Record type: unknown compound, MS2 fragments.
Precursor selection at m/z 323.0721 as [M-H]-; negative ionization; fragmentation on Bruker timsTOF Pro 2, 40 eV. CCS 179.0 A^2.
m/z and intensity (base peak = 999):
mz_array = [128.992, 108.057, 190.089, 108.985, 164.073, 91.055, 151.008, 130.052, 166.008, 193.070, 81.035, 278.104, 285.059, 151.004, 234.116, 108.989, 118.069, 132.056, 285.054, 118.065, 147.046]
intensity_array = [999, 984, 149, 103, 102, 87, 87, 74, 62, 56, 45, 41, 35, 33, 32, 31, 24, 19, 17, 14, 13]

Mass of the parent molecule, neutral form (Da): 324.0789. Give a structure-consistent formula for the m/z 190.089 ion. C11H12NO2-. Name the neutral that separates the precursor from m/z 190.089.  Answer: C3HClFN3. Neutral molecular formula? C14H14ClFN4O2. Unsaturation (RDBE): 9. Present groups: amide, benzene ring, aryl fluoride, aryl chloride. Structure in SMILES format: O=C(NCC1CCC(c2ncn[nH]2)O1)c1ccc(Cl)cc1F.
